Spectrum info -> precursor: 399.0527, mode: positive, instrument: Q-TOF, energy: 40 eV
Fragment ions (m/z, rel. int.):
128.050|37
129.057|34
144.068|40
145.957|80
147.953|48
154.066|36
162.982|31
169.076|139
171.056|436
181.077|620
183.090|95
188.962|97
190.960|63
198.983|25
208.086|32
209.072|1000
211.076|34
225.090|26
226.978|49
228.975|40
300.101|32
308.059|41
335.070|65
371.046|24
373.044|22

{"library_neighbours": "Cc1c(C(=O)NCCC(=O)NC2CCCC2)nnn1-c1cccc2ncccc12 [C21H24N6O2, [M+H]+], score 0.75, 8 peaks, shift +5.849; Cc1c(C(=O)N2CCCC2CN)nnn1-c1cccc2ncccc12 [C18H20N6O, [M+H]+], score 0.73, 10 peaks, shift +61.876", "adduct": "[M+H]+", "neutral_mass": "398.0450", "formula": "C18H12Cl2N6O", "fragments": "188.962 C6H3Cl2N2O+, 162.982 C5H5Cl2N2+, 145.957 C5H2Cl2N+, 129.057 C9H7N+, 128.050 C9H6N+", "smiles": "Cc1c(C(=O)Nc2cc(Cl)c(Cl)cn2)nnn1-c1cccc2cnccc12"}
